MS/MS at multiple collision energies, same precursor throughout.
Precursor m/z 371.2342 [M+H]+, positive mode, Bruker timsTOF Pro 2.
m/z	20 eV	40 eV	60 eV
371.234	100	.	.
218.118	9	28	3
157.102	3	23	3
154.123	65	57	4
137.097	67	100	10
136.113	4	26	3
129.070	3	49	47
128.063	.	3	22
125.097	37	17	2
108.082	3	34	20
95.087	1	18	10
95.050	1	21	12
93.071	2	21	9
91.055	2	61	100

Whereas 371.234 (C22H31N2O3+) is the most intense fragment under gentle conditions, 91.055 (C7H7+) prevails under harsh ones.
1. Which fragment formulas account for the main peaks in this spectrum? 218.118 C13H16NO2+; 157.102 C12H13+; 154.123 C9H16NO+; 137.097 C9H13O+; 136.113 C9H14N+; 129.070 C10H9+; 128.063 C10H8+; 125.097 C8H13O+
2. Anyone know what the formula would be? C22H30N2O3
3. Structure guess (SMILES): O=C(NCC1(c2ccccc2)CCOCC1)N1CC2(CCCO2)C1C1CC1
